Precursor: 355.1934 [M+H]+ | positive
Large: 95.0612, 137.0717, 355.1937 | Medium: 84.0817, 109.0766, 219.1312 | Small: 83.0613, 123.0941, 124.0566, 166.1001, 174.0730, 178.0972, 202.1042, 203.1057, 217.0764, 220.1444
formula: C20H23FN4O
fragments: 219.1312 C13H16FN2+; 137.0717 C7H9N2O+; 84.0817 C5H10N+
rdbe: 11
groups: amide; benzene ring; indole; piperidine; imidazole; aryl fluoride
name: 1-[4-(6-fluoro-1H-indol-3-yl)piperidin-1-yl]-3-(1-methyl-1H-imidazol-5-yl)propan-1-one
smiles: Cn1cncc1CCC(=O)N1CCC(c2c[nH]c3cc(F)ccc23)CC1
instrument: Bruker timsTOF Pro 2
collision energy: 40 eV
ccs: 192.0
